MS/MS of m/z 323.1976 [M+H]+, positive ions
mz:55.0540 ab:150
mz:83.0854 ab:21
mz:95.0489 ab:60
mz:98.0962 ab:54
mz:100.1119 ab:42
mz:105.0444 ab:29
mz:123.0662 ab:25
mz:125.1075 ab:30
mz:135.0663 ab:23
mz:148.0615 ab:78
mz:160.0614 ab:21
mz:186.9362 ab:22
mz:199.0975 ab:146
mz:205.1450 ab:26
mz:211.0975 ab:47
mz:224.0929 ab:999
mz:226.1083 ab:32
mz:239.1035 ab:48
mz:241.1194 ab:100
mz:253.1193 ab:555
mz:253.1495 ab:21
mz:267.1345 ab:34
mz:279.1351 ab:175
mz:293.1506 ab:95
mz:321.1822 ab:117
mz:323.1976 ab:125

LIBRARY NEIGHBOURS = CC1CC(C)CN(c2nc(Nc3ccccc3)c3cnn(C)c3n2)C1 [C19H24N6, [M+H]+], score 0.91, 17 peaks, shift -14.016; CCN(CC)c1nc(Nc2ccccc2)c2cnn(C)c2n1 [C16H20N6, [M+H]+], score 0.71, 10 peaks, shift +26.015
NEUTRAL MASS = 322.1906
CANDIDATE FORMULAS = C14H27FN2O5 (-0.2 ppm), C10H23F5N6 (-0.3 ppm), C18H22N6 (-0.8 ppm), C10H26N8O2S (+1.2 ppm), C15H28F2N2OS (+4.0 ppm); 12 CHNOPSFCl formulas within 5 ppm
FORMULA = C18H22N6
FRAGMENTS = 279.1351 C15H15N6+, 253.1193 C13H13N6+, 224.0929 C12H10N5+, 199.0975 C11H11N4+, 55.0540 C4H7+
SMILES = CC1CCN(c2nc(Nc3ccccc3)c3cnn(C)c3n2)CC1
INSTRUMENT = Orbitrap ID-X
COLLISION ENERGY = 60% (normalized)
